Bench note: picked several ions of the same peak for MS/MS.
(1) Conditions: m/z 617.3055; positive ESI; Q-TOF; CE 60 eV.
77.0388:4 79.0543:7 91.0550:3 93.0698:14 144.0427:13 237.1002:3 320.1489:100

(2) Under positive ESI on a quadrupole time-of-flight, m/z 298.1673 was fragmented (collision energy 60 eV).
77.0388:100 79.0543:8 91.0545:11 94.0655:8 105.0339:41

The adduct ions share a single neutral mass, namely 297.1581 from 617.3055 as [2M+Na]+, 297.1600 from 298.1673 as [M+H]+.
FORMULA: C16H19N5O
FRAGMENTS: from the [M+H]+ precursor, 105.0339 C7H5O+, 94.0655 C6H8N+, 79.0543 C6H7+, 77.0388 C6H5+
SMILES: C=CCn1nnc(C2(NC(=O)c3ccccc3)CCCC2)n1
